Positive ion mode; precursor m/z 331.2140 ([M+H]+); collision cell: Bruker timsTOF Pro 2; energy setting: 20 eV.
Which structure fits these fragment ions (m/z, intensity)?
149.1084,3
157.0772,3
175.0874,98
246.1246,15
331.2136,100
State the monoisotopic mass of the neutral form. 330.2056. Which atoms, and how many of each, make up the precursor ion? C18H27N4O2+. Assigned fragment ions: 246.1246 C13H16N3O2+; 175.0874 C10H11N2O+. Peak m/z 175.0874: C10H11N2O+. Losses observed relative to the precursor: C5H11N (piperidine) to 246.1246. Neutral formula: C18H26N4O2. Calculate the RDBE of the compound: 8. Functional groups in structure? amide, pyridine, piperidine, pyrrolidine. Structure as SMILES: O=C(NCCC(=O)N1CCCCC1)c1cccnc1N1CCCC1.
